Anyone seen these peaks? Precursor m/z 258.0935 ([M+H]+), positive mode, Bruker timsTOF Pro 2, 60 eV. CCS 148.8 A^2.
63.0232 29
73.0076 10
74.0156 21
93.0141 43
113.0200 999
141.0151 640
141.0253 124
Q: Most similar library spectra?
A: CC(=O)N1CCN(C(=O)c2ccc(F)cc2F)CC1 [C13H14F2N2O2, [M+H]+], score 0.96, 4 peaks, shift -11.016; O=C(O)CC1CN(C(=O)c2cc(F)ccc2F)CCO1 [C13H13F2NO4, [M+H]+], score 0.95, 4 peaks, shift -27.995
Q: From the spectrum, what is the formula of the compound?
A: C12H13F2NO3
Q: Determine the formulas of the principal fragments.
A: 141.0151 C7H3F2O+; 113.0200 C6H3F2+
Q: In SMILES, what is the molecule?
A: CC(C)C(NC(=O)c1c(F)cccc1F)C(=O)O
